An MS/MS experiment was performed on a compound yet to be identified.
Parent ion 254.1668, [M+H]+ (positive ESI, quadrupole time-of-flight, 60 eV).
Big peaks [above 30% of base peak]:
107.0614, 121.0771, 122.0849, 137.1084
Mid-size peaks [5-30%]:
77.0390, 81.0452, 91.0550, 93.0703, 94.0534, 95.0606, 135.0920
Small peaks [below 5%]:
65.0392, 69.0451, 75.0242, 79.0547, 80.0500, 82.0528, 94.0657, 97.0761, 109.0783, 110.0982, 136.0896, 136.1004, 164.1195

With [M+H]+ as the ion type, we get M = 254.1668 - 1.0073 = 253.1595.
10 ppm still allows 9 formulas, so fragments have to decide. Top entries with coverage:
C13H20FN3O +1.9 ppm, 100%
C11H25FNO2P -4.6 ppm, 86%
C16H19N3 +6.4 ppm, 99%
C13H23N3S -6.9 ppm, 100%
Coverage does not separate C13H20FN3O from C13H23N3S; the formula is C13H20FN3O (+1.9 ppm, RDBE 5).
With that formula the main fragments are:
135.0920 C8H11N2+, loss of C5H10FNO
95.0606 C5H7N2+, loss of C8H14FNO
81.0452 C4H5N2+, loss of C9H16FNO
80.0500 C5H6N+, loss of C8H15FN2O
Structure: N1(C(=O)CCF)CCn2nc(C(C)(C)C)cc2C1 (C13H20FN3O).
